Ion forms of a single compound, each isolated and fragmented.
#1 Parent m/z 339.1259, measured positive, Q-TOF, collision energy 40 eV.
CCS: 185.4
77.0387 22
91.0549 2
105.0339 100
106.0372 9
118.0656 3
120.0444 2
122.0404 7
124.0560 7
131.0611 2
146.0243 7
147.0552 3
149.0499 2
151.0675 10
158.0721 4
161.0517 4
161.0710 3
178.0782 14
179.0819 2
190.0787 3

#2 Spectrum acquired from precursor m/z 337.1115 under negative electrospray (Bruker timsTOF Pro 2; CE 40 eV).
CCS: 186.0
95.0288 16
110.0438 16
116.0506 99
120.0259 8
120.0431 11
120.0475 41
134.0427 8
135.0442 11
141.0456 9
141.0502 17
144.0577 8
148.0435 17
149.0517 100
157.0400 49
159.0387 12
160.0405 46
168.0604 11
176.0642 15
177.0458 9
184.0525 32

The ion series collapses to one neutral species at 338.1186 from 339.1259 as [M+H]+; 338.1188 from 337.1115 as [M-H]-.
Question: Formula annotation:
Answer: C18H15FN4O2
Question: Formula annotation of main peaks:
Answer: from the [M+H]+ precursor, 190.0787 C10H9FN3+; 178.0782 C9H9FN3+; 161.0517 C9H6FN2+; 105.0339 C7H5O+; 77.0387 C6H5+
Question: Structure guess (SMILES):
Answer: O=C(CNC(=O)c1ccccc1)Nc1cnn(-c2ccccc2F)c1
